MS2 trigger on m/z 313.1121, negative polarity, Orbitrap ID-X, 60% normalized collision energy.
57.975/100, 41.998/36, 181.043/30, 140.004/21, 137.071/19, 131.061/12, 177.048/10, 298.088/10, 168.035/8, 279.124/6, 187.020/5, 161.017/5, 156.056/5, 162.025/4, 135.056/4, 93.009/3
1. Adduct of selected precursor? [M-H]-
2. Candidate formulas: C16H18N4OS (-2.4 ppm), C17H24Cl2O (-3.3 ppm), C11H21F2N2O4P (-4.2 ppm); 22 CHNOPSFCl formulas within 5 ppm
3. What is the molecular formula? C16H18N4OS
4. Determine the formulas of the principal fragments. 298.088 C15H14N4OS-; 181.043 C8H9N2OS-; 177.048 C9H9N2S-; 168.035 C7H8N2OS-; 140.004 C5H4N2OS-; 137.071 C7H9N2O-; 131.061 C8H7N2-; 41.998 CNO-
5. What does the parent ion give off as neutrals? CH3 (a methyl radical) to 298.088
6. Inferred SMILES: c1cccc2c1nc(CSc1nc(=O)cc(CCC)[nH]1)n2C
